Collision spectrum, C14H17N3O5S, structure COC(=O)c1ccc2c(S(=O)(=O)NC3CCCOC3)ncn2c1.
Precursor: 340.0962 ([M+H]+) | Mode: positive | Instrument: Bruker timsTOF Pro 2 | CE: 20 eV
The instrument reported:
84.081 (150) | 85.065 (58) | 164.035 (141) | 175.051 (101) | 177.066 (68) | 239.013 (999) | 256.039 (58) | 340.097 (638)
Collision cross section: 174.0
